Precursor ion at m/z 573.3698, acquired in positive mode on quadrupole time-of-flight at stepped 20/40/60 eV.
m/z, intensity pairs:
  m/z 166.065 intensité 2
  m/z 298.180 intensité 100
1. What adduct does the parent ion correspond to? [2M+Na]+
2. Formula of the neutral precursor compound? C14H26FNO3
3. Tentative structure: CCCC(O)(CCC)CC(=O)N1CC(F)CC1CO
